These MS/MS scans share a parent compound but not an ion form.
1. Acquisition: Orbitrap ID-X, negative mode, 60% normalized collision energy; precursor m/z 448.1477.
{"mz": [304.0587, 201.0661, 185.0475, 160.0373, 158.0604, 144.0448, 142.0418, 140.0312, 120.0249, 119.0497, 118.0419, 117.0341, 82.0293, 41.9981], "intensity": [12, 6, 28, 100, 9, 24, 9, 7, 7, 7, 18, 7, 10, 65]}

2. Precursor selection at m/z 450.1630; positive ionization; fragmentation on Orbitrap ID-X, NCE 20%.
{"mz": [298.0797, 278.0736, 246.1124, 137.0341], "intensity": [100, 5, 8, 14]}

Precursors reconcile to 449.1550 from 448.1477 as [M-H]-; 449.1557 from 450.1630 as [M+H]+.
{"formula": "C22H22F3N3O4", "fragments": "from the [M-H]- precursor, 185.0475 C11H7NO2-; 160.0373 C7H5F3N-; 144.0448 C9H6NO-; 82.0293 C4H4NO-; 41.9981 CNO-", "smiles": "COCCOc1ccc(C2NC(=O)NC(C)=C2C(=O)Nc2ccccc2C(F)(F)F)cc1"}
